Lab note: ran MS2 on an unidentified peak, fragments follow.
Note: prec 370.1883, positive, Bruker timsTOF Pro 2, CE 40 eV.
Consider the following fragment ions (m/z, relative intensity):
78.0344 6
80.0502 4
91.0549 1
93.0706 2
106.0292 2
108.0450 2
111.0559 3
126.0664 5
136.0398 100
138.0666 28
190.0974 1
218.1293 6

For [M+H]+ the neutral molecule weighs 370.1883 - 1.0073 = 369.1810.
Of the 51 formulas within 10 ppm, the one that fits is C19H23N5O3 (+2.5 ppm, RDBE 11).
Annotated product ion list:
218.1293 C12H16N3O+, loss of C7H8N2O2
138.0666 C6H8N3O+, loss of C13H16N2O2
136.0398 C7H6NO2+, loss of C12H18N4O
126.0664 C5H8N3O+, loss of C14H16N2O2
78.0344 C5H4N+, loss of C14H20N4O3
Matched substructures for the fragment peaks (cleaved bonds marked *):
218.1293 *C1CC12CCN(c1nccn(C)c1=O)CC2
136.0398 *C(=O)c1cccnc1OC
126.0664 *N(*)c1nccn(C)c1=O
78.0344 *c1cccnc1*
Record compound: 2-methoxy-N-[6-(4-methyl-3-oxo-3,4-dihydropyrazin-2-yl)-6-azaspiro[2.5]octan-1-yl]pyridine-3-carboxamide [C19H23N5O3] COc1ncccc1C(=O)NC1CC12CCN(c1nccn(C)c1=O)CC2
